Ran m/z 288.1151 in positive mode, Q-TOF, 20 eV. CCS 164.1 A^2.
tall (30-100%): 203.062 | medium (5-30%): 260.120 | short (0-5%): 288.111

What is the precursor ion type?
[M+H-H2O]+
What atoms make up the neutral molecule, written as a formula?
C15H16FN3O3
Candidate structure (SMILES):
C(C)(C(=O)O)N(C)C(=O)c1nn(-c2ccc(F)cc2)cc1C
What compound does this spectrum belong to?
(2R)-2-{1-[1-(4-fluorophenyl)-4-methyl-1H-pyrazol-3-yl]-N-methylformamido}propanoic acid
